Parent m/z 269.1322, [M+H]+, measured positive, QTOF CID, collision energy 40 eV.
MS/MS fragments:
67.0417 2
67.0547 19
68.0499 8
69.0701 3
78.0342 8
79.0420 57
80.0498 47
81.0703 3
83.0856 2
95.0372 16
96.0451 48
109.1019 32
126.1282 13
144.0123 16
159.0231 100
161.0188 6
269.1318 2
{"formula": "C13H20N2O2S", "groups": "sulfonamide; pyridine", "smiles": "c1ncccc1S(=O)(=O)NCCCC1CCCC1"}
